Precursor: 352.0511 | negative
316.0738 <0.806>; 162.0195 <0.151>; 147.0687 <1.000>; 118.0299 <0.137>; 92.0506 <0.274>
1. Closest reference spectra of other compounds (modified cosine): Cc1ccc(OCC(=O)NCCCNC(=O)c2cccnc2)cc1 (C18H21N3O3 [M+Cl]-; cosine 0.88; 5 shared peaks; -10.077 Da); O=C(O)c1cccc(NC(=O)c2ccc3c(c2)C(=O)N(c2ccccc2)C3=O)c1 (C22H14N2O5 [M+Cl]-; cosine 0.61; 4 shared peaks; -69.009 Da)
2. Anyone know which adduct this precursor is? [M+Cl]-
3. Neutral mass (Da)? 317.0819
4. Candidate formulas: C17H16ClNO3 (-0.5 ppm), C15H12FN3O4 (+1.6 ppm), C10H16ClN7OS (-2.7 ppm), C11H17ClN5O2P (+2.7 ppm), C9H13FN7O3P (+4.9 ppm); 30 CHNOPSFCl formulas within 5 ppm
5. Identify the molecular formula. C17H16ClNO3
6. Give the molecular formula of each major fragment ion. 316.0738 C17H15ClNO3-, 162.0195 C8H4NO3-, 147.0687 C9H9NO-, 118.0299 C7H4NO-, 92.0506 C6H6N-
7. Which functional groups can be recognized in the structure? ester; amide; benzene ring; aryl chloride
8. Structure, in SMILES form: CCC(=O)Nc1ccc(C(=O)OCc2ccccc2Cl)cc1
9. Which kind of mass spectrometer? Orbitrap ID-X, MSn scans merged into one pseudo-MS2
10. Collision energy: merged NCE 15/20/40/60
